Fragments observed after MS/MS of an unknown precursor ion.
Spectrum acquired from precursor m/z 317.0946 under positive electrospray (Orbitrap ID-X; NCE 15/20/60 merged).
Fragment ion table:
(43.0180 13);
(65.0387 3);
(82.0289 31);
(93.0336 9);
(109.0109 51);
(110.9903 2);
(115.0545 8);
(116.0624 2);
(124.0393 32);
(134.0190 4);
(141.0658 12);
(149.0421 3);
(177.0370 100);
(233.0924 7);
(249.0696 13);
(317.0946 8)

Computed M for [M+H]+: 317.0946 - 1.0073 = 316.0873
33 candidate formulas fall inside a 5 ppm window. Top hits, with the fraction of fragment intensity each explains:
C10H17N6O2PS +0.6 ppm, 100%
C9H13FN8O2S +2.2 ppm, 100%
C16H16N2O3S -2.7 ppm, 100%
Result: C16H16N2O3S (-2.7 ppm, RDBE 10). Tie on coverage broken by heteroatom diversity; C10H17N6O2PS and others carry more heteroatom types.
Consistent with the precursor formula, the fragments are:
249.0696 C12H13N2O2S+, loss of C4H4O
177.0370 C10H9OS+, loss of C6H8N2O2
141.0658 C6H9N2O2+, loss of C10H8OS
124.0393 C6H6NO2+, loss of C10H11NOS
109.0109 C6H5S+, loss of C10H12N2O3
82.0289 C4H4NO+, loss of C12H13NO2S
43.0180 C2H3O+, loss of C14H14N2O2S
Suggested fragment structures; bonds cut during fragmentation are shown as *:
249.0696 *C(CNC(=O)c1c(C)noc1C)c1cccs1
177.0370 *CC(c1ccco1)c1cccs1
141.0658 *NC(=O)c1c(C)noc1C
124.0393 *C(=O)c1c(C)noc1C
This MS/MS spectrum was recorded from Cc1noc(C)c1C(=O)NCC(c1ccco1)c1cccs1, which has the formula C16H16N2O3S.
